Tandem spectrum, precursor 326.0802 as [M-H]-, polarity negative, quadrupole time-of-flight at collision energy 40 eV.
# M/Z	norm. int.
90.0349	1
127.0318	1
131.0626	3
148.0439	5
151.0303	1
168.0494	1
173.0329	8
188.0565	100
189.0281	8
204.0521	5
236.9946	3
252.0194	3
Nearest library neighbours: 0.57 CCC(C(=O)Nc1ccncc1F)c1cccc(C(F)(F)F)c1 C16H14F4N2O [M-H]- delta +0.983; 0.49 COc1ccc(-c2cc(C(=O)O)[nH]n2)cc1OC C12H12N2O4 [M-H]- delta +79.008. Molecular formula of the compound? C11H16F3N3O3S. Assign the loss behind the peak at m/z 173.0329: C4H11NO3S. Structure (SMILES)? CCNc1ncc(S(=O)(=O)N(C)CCO)cc1C(F)(F)F. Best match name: 6-(ethylamino)-N-(2-hydroxyethyl)-N-methyl-5-(trifluoromethyl)pyridine-3-sulfonamide.
